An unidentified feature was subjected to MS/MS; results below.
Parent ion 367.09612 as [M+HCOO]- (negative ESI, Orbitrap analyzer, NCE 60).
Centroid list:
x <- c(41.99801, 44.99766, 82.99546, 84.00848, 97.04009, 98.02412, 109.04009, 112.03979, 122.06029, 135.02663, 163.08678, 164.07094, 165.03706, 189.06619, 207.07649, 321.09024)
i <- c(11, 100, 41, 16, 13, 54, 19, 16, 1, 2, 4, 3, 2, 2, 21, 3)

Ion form [M+HCOO]-; neutral M computed as 367.09612 - 44.9982 = 322.0979.
My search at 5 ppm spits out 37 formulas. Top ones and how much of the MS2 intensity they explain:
C10H19ClN6O2S +0.1 ppm, 98%
C9H19N6O3PS +0.7 ppm, 99%
C13H20F2N2OS2 -1.8 ppm, 100%
C15H18N2O4S -2.5 ppm, 100%
Tied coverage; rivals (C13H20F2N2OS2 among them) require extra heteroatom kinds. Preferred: C15H18N2O4S, -2.5 ppm, RDBE 8.
Formulas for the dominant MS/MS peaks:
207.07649 C10H11N2O3-, loss of C6H8O3S
163.08678 C9H11N2O-, loss of C7H8O5S
112.03979 C5H6NO2-, loss of C11H13NO4S
109.04009 C5H5N2O-, loss of C11H14O5S
98.02412 C4H4NO2-, loss of C12H15NO4S
97.04009 C4H5N2O-, loss of C12H14O5S
84.00848 C3H2NO2-, loss of C13H17NO4S
82.99546 C4H3S-, loss of C12H16N2O6
41.99801 CNO-, loss of C15H19NO5S; cyanate
This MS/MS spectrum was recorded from O=C(CN1C(=O)CCC1=O)NC1(c2cccs2)CCOCC1, which has the formula C15H18N2O4S.
